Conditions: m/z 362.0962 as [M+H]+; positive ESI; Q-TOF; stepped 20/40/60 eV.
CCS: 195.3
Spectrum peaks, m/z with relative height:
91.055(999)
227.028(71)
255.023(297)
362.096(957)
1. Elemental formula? C20H15N3O2S
2. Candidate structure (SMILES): c1c(Oc2ncnc3sccc23)cccc1C(=O)NCc1ccccc1
